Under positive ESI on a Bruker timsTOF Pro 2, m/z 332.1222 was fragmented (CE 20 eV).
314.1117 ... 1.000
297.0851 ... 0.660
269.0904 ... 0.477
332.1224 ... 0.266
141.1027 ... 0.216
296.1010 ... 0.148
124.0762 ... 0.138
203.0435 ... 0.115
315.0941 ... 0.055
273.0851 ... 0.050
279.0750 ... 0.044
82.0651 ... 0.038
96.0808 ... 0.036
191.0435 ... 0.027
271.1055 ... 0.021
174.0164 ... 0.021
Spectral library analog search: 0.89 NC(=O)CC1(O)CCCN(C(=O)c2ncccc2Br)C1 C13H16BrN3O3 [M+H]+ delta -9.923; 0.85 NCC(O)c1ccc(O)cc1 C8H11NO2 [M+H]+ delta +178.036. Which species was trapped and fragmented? [M+H]+. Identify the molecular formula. C14H16F3N3O3. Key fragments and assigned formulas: 314.1117 C14H15F3N3O2+; 297.0851 C14H12F3N2O2+; 269.0904 C13H12F3N2O+. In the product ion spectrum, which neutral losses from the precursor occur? H2O (water) to 314.1117. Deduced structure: C1CCC(O)(CC(N)=O)CN1C(=O)c1cccc(C(F)(F)F)n1. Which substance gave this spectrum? 2-{3-hydroxy-1-[6-(trifluoromethyl)pyridine-2-carbonyl]piperidin-3-yl}acetamide.
